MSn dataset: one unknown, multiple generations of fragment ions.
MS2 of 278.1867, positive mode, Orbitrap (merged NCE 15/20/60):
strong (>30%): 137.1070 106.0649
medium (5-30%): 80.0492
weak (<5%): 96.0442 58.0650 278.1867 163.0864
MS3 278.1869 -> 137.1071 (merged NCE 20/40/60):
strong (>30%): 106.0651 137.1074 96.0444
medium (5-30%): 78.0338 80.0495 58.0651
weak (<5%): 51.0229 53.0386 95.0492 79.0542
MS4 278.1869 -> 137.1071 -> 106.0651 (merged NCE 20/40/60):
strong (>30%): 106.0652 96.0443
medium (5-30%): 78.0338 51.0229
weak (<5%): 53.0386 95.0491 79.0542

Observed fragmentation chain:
C15H24N3O2+ -(C7H11NO2)-> C8H13N2+ -(CH5N)-> C7H8N+
Question: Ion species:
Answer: [M+H]+
Question: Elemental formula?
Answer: C15H23N3O2
Question: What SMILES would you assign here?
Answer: CC(c1ccccn1)N(C)C(=O)NCC1CCOCC1
